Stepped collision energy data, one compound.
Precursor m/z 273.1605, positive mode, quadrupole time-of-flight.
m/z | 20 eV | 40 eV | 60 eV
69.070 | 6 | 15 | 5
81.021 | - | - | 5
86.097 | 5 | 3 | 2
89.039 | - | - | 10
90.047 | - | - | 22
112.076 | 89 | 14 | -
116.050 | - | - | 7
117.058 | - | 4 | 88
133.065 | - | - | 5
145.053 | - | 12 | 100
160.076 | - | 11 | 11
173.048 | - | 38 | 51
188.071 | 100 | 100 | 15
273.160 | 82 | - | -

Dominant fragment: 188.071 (C11H10NO2+) at low energy, 145.053 (C9H7NO+) at high energy.
What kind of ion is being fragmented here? [M+H]+. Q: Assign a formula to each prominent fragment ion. 188.071 C11H10NO2+, 173.048 C10H7NO2+, 160.076 C10H10NO+, 145.053 C9H7NO+, 117.058 C8H7N+, 112.076 C6H10NO+, 69.070 C5H9+. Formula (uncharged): C16H20N2O2. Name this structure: 5-methoxy-2-methyl-3-(piperidine-1-carbonyl)-1H-indole. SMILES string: COc1ccc2[nH]c(C)c(C(=O)N3CCCCC3)c2c1.
